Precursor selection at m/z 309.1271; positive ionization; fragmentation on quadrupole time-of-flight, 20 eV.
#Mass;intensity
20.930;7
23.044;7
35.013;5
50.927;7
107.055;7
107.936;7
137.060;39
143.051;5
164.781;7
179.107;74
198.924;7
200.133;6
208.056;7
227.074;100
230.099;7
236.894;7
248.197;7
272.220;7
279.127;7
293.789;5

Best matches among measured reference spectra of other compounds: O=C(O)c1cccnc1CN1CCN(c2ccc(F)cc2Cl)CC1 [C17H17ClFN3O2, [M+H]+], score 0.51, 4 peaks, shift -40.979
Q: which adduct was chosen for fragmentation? [M+H]+
What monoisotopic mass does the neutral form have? 308.1195
MolecularFormula: C15H20N2O3S
In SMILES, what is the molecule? CCCOc1cc(C)c(S(=O)(=O)n2ccc(C)n2)cc1C
